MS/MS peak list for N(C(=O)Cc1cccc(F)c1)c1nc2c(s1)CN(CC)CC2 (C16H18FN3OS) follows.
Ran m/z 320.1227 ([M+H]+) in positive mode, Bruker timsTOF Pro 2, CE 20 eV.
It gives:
127.0327:20[C5H7N2S+] 263.0653:100[C13H12FN2OS+] 265.0619:6 320.1225:4[C16H19FN3OS+]
